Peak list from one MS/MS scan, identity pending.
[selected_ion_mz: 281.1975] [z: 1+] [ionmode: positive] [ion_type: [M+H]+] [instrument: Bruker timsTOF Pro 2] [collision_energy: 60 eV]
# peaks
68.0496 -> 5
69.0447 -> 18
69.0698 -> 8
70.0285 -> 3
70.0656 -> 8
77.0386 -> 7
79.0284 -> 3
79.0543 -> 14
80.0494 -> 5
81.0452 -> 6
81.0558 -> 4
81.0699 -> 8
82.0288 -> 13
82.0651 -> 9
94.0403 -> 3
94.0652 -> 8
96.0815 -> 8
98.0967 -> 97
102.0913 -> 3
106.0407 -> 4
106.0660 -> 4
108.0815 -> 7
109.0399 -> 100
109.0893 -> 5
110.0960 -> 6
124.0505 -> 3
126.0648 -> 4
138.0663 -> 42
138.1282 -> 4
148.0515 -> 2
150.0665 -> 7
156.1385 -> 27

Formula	C14H24N4O2
Smiles	COc1ccnc(NCC2CCN(CC(C)O)CC2)n1
